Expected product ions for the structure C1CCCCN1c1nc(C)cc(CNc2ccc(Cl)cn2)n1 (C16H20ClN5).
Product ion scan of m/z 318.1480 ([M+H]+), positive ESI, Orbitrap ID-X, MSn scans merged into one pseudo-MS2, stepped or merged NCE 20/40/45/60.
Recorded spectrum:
> 30 %: 162.103 [C9H12N3+]; 190.134 [C11H16N3+]; 318.148 [C16H21ClN5+]
5–30 %: 82.065 [C5H8N+]; 84.081 [C5H10N+]; 108.068 [C6H8N2+]; 123.079 [C6H9N3+]; 178.134 [C10H16N3+]; 191.142 [C11H17N3+]; 260.095
≤ 5 %: 42.034 [C2H4N+]; 80.049 [C5H6N+]; 81.045; 107.060 [C6H7N2+]; 147.079 [C8H9N3+]; 148.087 [C8H10N3+]
